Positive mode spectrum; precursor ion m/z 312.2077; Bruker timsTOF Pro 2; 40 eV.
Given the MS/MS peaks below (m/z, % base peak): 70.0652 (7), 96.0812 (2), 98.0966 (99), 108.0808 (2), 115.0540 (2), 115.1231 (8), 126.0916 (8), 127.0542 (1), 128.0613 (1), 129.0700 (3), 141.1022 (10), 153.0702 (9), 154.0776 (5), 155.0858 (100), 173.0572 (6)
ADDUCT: [M+H]+
FORMULA: C19H25N3O
SMILES: N(C(=O)NC(C)c1cccc2ccccc12)C1CCCN(C)C1
